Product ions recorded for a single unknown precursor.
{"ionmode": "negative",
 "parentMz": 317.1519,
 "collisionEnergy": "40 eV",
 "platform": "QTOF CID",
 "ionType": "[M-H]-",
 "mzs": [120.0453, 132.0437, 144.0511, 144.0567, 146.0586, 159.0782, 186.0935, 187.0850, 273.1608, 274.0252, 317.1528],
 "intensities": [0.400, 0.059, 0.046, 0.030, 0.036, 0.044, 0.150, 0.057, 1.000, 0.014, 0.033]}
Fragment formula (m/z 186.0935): C12H12NO-
Predicted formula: C17H22N2O4
Detected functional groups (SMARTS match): carboxylic acid; amide; tertiary amine; benzene ring; morpholine; pyrrolidine
Resolved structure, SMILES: CC1CN(C(=O)c2cccc(C(=O)O)c2)CC1N1CCOCC1
Name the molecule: 3-[3-methyl-4-(morpholin-4-yl)pyrrolidine-1-carbonyl]benzoic acid
